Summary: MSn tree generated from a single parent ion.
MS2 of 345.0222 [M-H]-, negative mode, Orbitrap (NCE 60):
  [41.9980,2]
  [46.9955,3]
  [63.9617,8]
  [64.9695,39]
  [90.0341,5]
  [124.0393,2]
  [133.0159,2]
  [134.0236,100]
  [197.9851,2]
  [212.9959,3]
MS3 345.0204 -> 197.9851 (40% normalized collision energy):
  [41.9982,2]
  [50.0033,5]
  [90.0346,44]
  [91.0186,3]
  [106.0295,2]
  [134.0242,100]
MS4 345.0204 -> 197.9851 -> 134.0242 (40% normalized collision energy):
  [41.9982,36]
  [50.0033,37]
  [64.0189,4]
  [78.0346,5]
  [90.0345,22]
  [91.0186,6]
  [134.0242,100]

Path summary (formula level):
C12H13N2O6S2- -(C5H9NO2S)-> C7H4NO4S- -(O2S)-> C7H4NO2-
1. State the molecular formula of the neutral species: C12H14N2O6S2
2. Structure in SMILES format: CSCCC(NS(=O)(=O)c1ccc2[nH]c(=O)oc2c1)C(=O)O
